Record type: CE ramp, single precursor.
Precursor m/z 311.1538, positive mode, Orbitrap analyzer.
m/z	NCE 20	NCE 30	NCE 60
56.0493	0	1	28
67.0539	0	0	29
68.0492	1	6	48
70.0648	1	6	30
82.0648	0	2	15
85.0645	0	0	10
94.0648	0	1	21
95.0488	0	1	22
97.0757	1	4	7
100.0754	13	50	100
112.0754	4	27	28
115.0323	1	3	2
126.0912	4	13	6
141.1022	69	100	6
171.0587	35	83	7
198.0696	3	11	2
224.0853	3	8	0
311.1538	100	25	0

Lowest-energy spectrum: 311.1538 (C14H23N4O2S+) on top. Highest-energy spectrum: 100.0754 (C5H10NO+) on top.
- Name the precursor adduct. [M+H]+
- What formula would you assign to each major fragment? 198.0696 C8H12N3OS+, 171.0587 C7H11N2OS+, 141.1022 C7H13N2O+, 126.0912 C7H12NO+, 112.0754 C6H10NO+, 100.0754 C5H10NO+, 95.0488 C6H7O+, 94.0648 C6H8N+
- What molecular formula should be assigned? C14H22N4O2S
- Annotation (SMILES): C1CC(c2nsc(N3CC(N4CCOCC4)C3)n2)CCO1
